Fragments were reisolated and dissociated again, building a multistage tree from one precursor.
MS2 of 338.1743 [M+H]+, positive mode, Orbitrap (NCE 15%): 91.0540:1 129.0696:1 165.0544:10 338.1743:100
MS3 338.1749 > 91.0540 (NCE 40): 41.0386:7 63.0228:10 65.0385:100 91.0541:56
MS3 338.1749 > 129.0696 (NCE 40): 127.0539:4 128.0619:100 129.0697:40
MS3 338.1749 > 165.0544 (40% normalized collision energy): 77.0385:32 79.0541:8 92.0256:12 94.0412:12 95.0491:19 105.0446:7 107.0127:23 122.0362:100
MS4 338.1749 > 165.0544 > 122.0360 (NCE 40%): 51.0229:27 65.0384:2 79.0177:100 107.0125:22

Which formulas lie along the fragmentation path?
C21H24NO3+ -(C14H17NO3)-> C7H7+
C21H24NO3+ -(C11H15NO3)-> C10H9+
C21H24NO3+ -(C12H15N)-> C9H9O3+ -(C2H3O)-> C7H6O2+
FORMULA	C21H23NO3
SMILES	c1ccccc1C1CC2(C1)CN(C(=O)c1cc(OC)cc(OC)c1)C2
